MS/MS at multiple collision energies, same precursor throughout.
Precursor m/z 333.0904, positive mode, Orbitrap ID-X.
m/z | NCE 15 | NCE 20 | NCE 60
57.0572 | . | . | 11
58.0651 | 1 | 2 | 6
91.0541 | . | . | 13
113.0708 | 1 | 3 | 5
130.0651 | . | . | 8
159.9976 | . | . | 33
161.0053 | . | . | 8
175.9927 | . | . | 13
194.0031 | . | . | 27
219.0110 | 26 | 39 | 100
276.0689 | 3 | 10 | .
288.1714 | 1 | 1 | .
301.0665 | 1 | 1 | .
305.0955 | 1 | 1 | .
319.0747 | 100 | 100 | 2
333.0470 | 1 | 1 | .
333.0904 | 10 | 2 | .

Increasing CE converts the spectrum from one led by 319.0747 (C15H15N2O4S+) to one led by 219.0110 (C11H7O3S+).
Question: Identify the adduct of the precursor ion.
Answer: [M+H]+
Question: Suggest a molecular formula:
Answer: C16H16N2O4S
Question: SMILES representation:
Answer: COC(=O)c1cccc2sc(C(=O)N3CC(=O)NC(C)C3)cc12
